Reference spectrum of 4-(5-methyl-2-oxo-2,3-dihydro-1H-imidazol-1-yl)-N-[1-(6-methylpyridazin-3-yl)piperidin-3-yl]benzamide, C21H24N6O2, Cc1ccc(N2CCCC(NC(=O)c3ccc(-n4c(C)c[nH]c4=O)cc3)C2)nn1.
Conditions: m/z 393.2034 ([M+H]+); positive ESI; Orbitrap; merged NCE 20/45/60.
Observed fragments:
122.0711	10	C6H8N3+
130.0651	4	C9H8N+
132.0443	2	C8H6NO+
134.0712	2	C7H8N3+
145.0759	5	C9H9N2+
148.0868	9	C8H10N3+
173.0710	38	C10H9N2O+
176.1182	34	C10H14N3+
201.0658	100	C11H9N2O2+
205.0609	2
393.2029	35	C21H25N6O2+
